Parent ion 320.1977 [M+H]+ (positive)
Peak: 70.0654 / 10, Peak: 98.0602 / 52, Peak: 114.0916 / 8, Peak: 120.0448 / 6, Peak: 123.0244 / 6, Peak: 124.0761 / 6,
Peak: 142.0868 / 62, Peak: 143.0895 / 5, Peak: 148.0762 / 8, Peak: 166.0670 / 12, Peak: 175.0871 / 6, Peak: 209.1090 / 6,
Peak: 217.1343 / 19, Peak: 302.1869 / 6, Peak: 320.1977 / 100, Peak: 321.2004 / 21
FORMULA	C17H25N3O3
PRECURSOR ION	C17H26N3O3+
FRAGMENTS	302.1869 C17H24N3O2+, 217.1343 C13H17N2O+, 175.0871 C10H11N2O+, 148.0762 C9H10NO+, 142.0868 C7H12NO2+, 114.0916 C6H12NO+, 98.0602 C5H8NO+, 70.0654 C4H8N+
DIAGNOSTIC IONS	70.0654 = pyrrolinium (proline/pyrrolidine immonium)
SMILES	O=C1CCCN1CC(O)CN1CCN(c2cccc(O)c2)CC1
INSTRUMENT	Bruker timsTOF Pro 2
COLLISION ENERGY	20/40/60 eV combined
CCS	179.7
